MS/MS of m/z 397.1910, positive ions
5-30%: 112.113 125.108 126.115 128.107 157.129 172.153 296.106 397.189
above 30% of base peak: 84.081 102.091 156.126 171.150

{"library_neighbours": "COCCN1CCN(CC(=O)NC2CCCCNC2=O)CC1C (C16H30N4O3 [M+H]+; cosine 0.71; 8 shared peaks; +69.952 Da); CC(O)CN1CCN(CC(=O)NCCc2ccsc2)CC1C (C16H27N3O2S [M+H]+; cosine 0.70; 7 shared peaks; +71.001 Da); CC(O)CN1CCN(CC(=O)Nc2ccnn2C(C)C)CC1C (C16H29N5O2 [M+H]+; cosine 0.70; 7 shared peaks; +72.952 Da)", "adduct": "[M+H]+", "candidate_formulas": "C18H26ClFN6O (-0.9 ppm), C11H25F5N8S (-1.5 ppm), C18H28N4O4S (+1.5 ppm), C24H29O3P (-4.3 ppm), C11H25FN10O3S (+5.4 ppm); 92 CHNOPSFCl formulas within 10 ppm", "formula": "C18H28N4O4S", "rdbe": "7", "smiles": "CC1CN(CC(=O)N2CCc3cc(S(N)(=O)=O)ccc32)CC(C)N1CCO", "name": "1-{2-[(3R,5S)-4-(2-hydroxyethyl)-3,5-dimethylpiperazin-1-yl]acetyl}-2,3-dihydro-1H-indole-5-sulfonamide", "instrument": "Bruker timsTOF Pro 2", "collision_energy": "40 eV", "ccs": "198.1"}
